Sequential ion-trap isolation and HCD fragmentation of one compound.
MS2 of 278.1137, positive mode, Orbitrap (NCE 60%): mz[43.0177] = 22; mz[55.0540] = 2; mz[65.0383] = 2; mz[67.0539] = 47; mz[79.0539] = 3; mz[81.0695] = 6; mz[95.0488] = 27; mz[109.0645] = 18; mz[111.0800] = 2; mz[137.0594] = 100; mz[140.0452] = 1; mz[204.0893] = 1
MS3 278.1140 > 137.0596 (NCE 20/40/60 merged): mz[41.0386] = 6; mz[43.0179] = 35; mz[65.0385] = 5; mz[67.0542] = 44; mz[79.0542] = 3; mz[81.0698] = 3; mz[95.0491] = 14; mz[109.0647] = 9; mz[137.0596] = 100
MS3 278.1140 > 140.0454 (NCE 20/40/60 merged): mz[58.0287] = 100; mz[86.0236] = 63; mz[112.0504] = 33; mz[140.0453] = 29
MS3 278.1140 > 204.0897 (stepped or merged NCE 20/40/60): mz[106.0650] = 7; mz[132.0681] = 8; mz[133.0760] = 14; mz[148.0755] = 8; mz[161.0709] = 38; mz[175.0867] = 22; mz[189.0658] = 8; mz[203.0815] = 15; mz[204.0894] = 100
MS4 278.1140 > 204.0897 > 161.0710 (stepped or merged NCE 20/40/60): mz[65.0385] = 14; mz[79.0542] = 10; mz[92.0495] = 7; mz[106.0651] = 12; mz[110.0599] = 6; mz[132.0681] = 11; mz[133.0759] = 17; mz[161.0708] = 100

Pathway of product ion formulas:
C13H16N3O4+ -(C5H7N3O2)-> C8H9O2+
C13H16N3O4+ -(C8H10O2)-> C5H6N3O2+
Adduct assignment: [M+H]+. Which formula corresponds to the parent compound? C13H15N3O4. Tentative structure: Cc1oc(C)c(C(=O)Nc2cnn(CC(=O)O)c2)c1C.
